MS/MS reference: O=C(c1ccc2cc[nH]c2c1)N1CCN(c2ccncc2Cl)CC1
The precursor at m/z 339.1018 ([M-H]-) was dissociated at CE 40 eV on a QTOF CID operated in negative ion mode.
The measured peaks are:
  (339.103,1.00) C18H16ClN4O-
  (185.072,0.68) C11H9N2O-
  (115.044,0.52) C8H5N-
  (127.007,0.46) C5H4ClN2-
  (196.063,0.34)
  (116.051,0.15) C8H6N-
  (153.022,0.12) C7H6ClN2-
  (158.061,0.09) C10H8NO-
  (144.047,0.04) C9H6NO-
  (170.049,0.04) C7H9ClN3-
  (153.019,0.03)
  (114.034,0.02) C8H4N-
